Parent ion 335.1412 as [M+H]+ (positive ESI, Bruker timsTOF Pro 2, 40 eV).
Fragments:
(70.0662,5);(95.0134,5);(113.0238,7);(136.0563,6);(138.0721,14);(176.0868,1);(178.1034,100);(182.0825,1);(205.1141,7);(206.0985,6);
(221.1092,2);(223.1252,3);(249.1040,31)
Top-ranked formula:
C17H19FN2O4
Give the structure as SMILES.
C1CC1(C(=O)O)C(=O)NC1CCCN(c2cc(C)ccc2F)C1=O
